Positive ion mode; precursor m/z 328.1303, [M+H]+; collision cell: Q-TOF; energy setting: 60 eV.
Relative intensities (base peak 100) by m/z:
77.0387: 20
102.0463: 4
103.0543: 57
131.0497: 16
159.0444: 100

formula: C17H17N3O4
smiles: Cc1nc(C2COCCN2C(=O)c2c(C)oc3ccccc23)no1
name: 3-(5-methyl-1,2,4-oxadiazol-3-yl)-4-(2-methyl-1-benzofuran-3-carbonyl)morpholine
